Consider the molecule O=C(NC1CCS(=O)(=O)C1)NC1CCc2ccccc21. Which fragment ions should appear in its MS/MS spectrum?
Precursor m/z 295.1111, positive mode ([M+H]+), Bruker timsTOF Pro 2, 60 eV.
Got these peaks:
91.0539 143 C7H7+
115.0549 378
116.0813 23
117.0695 999 C9H9+
139.0030 229
194.0779 29
247.0123 30
CCS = 245.1
